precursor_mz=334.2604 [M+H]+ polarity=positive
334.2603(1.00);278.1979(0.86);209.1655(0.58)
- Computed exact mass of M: 333.2529
- Which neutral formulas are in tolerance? C18H31N5O (+0.8 ppm), C18H39NS2 (+2.2 ppm), C17H36ClN3O (-4.7 ppm), C17H35NO5 (+4.8 ppm), C15H35N5OS (-9.3 ppm); 8 CHNOPSFCl formulas within 10 ppm
- MolecularFormula: C18H31N5O
- The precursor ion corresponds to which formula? C18H32N5O+
- Molecular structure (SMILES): CC(C)(C)n1ncnc1CN1CCC(CN2CCCCC2=O)CC1
- Instrument: Bruker timsTOF Pro 2
- CE: 20 eV
- CCS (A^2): 181.9
